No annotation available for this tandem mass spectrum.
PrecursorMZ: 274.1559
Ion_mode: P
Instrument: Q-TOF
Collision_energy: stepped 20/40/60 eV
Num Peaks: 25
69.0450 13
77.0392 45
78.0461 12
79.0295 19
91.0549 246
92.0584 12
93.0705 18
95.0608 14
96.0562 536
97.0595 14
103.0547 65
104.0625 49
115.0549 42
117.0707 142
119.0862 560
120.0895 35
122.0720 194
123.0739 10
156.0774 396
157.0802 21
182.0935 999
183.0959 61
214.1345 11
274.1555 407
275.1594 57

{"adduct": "[M+H]+", "neutral_mass": "273.1477", "precursor_ion": "C15H20N3O2+", "fragments": "182.0935 C8H12N3O2+; 156.0774 C6H10N3O2+; 122.0720 C6H8N3+; 119.0862 C9H11+; 117.0707 C9H9+; 103.0547 C8H7+; 96.0562 C4H6N3+; 91.0549 C7H7+", "diagnostic_ions": "91.0549 = benzyl/tropylium, 77.0392 = phenyl", "formula": "C15H19N3O2", "rdbe": "8", "groups": "ester; methoxy; aniline nitrogen; benzene ring; pyrazole", "smiles": "COC(=O)Cn1ccc(NC(C)c2ccccc2C)n1"}
